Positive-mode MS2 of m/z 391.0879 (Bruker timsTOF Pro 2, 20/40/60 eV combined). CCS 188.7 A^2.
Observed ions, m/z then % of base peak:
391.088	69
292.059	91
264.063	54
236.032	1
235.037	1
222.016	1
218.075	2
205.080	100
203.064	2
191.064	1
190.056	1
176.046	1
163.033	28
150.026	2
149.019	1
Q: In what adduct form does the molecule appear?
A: [M+H]+
Q: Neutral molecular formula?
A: C15H17F3N4OS2
Q: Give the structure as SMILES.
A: s1c2c(c3c(N)nc(SCC(=O)NCC(F)(F)F)nc13)CCC(C)C2
